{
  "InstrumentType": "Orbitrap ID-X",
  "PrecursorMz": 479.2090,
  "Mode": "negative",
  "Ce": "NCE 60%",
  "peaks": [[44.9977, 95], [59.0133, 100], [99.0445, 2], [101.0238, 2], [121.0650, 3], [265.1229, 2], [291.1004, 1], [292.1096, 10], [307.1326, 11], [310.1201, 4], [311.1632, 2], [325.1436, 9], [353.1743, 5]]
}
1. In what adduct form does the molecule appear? [M+HCOO]-
2. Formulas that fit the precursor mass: C24H31FO6 (+0.8 ppm), C15H34N2O12 (-0.9 ppm), C25H32F2O2S (+3.9 ppm), C14H31N10O2PS (+4.2 ppm); 73 CHNOPSFCl formulas within 5 ppm
3. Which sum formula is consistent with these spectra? C24H31FO6
4. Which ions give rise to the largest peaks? 325.1436 C20H21O4-, 59.0133 C2H3O2-, 44.9977 CHO2-
5. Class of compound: Lipids and lipid-like molecules > Steroids and steroid derivatives > Pregnane steroids
6. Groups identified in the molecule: ester, ketone, alcohol, steroid-type tetracycle
7. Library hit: Dexamethasone acetate
8. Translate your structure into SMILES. C12(C)C=CC(=O)C=C1CCC1C3CC(C)C(O)(C(=O)COC(C)=O)C3(C)CC(O)C12F
